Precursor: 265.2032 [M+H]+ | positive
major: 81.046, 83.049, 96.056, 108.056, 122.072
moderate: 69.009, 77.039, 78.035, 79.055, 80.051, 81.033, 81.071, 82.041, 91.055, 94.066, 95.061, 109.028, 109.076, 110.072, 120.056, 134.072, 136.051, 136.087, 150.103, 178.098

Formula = C14H24N4O
Precursor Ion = C14H25N4O+
Smiles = C(=O)(NC(CC)CC)c1nnc2n1CCCCCC2
Name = N-(pentan-3-yl)-5H,6H,7H,8H,9H,10H-[1,2,4]triazolo[4,3-a]azocine-3-carboxamide
Instrument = Bruker timsTOF Pro 2
Collision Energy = 60 eV
Ccs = 166.9
